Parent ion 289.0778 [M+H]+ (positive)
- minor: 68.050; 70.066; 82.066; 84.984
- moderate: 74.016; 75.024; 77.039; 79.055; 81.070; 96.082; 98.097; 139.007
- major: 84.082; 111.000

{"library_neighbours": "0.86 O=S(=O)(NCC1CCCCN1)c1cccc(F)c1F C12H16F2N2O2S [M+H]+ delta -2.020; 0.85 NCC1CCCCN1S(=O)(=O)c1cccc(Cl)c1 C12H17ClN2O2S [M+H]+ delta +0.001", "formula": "C12H17ClN2O2S", "fragments": "111.000 C6H4Cl+; 98.097 C6H12N+; 84.082 C5H10N+; 79.055 C6H7+; 75.024 C6H3+", "diagnostic_ions": "84.082 = tetrahydropyridinium (piperidine type), 77.039 = phenyl", "rdbe": "5", "groups": "secondary amine, sulfonamide, benzene ring, piperidine, aryl chloride", "smiles": "C1CCNC(CNS(=O)(=O)c2ccccc2Cl)C1", "instrument": "Bruker timsTOF Pro 2", "collision_energy": "60 eV", "ccs": "163.3"}
